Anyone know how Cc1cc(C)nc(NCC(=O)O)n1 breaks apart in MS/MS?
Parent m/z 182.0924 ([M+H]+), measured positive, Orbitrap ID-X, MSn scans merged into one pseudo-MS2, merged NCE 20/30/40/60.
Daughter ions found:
strong (>30%): 67.029 136.087
medium (5-30%): 66.034 82.065 94.065 107.060 125.071 182.093
weak (<5%): 42.034 53.039 80.049 109.076 119.060 136.039
